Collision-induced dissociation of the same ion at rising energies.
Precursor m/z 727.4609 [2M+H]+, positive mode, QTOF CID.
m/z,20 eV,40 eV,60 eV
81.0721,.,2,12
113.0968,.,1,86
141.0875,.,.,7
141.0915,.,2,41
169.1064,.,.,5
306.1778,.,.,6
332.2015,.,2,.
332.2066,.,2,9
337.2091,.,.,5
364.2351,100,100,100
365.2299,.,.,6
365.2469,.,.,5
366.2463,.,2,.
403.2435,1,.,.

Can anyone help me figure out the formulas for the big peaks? 364.2351 C18H30N5O3+, 141.0915 C8H13O2+, 113.0968 C7H13O+
What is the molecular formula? C18H29N5O3
Suggested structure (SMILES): COCCC1(C(=O)N2CCC(N(C)Cc3cc(=O)[nH]c(N)n3)C2)CCC1
